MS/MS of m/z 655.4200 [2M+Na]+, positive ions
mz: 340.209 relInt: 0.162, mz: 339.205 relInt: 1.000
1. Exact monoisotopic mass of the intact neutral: 316.2151
2. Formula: C19H28N2O2
3. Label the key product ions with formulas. 339.205 C19H28N2NaO2+
4. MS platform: Bruker timsTOF Pro 2
5. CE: 60 eV
6. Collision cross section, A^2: 253.4
